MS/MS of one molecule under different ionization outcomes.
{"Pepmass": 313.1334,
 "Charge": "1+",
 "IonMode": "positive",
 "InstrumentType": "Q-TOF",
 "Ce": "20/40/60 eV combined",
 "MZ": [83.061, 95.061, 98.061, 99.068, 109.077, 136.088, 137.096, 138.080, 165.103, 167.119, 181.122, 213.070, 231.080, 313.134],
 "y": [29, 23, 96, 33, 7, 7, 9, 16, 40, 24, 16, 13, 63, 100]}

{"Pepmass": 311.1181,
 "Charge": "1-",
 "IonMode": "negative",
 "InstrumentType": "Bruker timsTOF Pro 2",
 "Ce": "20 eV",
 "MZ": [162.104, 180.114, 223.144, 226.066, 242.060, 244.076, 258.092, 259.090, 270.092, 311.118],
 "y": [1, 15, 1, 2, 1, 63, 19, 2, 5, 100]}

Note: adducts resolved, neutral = 312.1261 from 313.1334 as [M+H]+, 312.1254 from 311.1181 as [M-H]-.
Composition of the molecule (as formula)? C13H20N4O3S
Main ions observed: from the [M+H]+ precursor, 231.080 C9H15N2O3S+, 167.119 C9H15N2O+, 165.103 C9H13N2O+, 98.061 C5H8NO+, 83.061 C4H7N2+
In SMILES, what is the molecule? Cn1cc(C2OCCCC2NS(=O)(=O)CCCC#N)cn1
